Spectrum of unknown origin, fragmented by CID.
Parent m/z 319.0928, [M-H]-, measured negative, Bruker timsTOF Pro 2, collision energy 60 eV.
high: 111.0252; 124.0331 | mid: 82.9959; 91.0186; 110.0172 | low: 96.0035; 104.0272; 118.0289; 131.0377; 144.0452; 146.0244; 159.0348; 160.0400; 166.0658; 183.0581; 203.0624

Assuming [M-H]-, what neutral mass results? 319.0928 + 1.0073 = 320.1001 Da.
Taking C16H17FN2O2S from the 67 candidates at 10 ppm (+1.9 ppm error, RDBE 9).
Main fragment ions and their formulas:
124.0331 C7H5FO-, loss of C9H11N2OS
111.0252 C6H4FO-, loss of C10H12N2OS
110.0172 C6H3FO-, loss of C10H13N2OS
91.0186 C6H3O-, loss of C10H13FN2OS
82.9959 C4H3S-, loss of C12H13FN2O2
Bond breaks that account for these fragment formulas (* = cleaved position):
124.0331 *C(=O)c1c(*)cccc1F
111.0252 *c1c(O)cccc1F
110.0172 *c1c(O)cccc1F
91.0186 *c1cccc(O)c1*
Result: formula C16H17FN2O2S, SMILES O=C(c1c(O)cccc1F)N1CCN(Cc2cccs2)CC1
